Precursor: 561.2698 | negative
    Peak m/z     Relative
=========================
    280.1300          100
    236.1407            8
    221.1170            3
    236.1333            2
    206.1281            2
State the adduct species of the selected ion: [2M-H]-
Mass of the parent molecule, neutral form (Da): 281.1376
Top-ranked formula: C13H19N3O4
SMILES: C1CN(c2cc(OC)nc(COC)n2)CCC1C(=O)O
Which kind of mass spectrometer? Bruker timsTOF Pro 2
Collision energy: 40 eV
